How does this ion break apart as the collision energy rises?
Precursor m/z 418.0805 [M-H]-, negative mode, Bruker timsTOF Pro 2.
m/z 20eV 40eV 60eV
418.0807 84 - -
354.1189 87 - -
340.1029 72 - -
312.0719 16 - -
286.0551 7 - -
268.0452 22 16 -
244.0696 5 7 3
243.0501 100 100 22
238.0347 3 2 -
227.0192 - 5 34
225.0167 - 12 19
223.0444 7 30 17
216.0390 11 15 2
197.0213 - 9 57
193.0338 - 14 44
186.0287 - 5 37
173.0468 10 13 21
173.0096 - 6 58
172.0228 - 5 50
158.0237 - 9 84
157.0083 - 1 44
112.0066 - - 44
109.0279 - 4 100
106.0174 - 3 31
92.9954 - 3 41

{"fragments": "354.1189 C15H15F3N5O2-, 340.1029 C14H13F3N5O2-, 312.0719 C12H9F3N5O2-, 268.0452 C10H5F3N5O-, 243.0501 C9H6F3N4O-, 186.0287 C7H3F3N3-, 173.0468 C8H5N4O-", "formula": "C15H16F3N5O4S", "smiles": "COc1ccc(-n2ncc(C(=O)NC3CS(=O)(=O)C3(C)C)c2C(F)(F)F)nn1"}
